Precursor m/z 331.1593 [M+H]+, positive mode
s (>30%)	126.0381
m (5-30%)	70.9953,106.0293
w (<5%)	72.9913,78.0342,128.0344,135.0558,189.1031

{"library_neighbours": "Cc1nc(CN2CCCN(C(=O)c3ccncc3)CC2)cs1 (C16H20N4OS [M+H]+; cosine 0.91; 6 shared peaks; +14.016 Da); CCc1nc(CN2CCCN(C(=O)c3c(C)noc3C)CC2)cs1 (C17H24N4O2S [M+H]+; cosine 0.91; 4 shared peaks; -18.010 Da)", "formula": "C17H22N4OS", "fragments": "135.0558 C7H7N2O+, 126.0381 C6H8NS+, 106.0293 C6H4NO+", "smiles": "CCc1nc(CNC2CCN(C(=O)c3ccncc3)CC2)cs1", "name": "N-[(2-ethyl-1,3-thiazol-4-yl)methyl]-1-(pyridine-4-carbonyl)piperidin-4-amine", "instrument": "Bruker timsTOF Pro 2", "collision_energy": "40 eV", "ccs": "175.7"}
